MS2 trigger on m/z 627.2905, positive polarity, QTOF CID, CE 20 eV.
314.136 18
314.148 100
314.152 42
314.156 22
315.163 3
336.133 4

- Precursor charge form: [2M+H]+
- Best-fit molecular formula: C15H18F3N3O
- Looking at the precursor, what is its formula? C30H37F6N6O2+
- Note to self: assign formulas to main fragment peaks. 314.148 C15H19F3N3O+
